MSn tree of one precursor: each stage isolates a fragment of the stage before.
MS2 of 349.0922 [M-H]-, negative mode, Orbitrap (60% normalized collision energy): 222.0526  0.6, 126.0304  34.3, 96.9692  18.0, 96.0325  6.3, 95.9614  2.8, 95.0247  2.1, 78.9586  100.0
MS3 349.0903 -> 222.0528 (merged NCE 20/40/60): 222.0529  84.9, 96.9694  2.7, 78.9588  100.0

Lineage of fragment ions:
C11H18N4O7P- -(C2H10NO3P)-> C9H8N3O4-
Formula: C11H19N4O7P. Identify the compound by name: Dextrorotation nimorazole phosphate ester. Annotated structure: Cc1ncc([N+](=O)[O-])n1CC(CN1CCOCC1)OP(=O)(O)O.
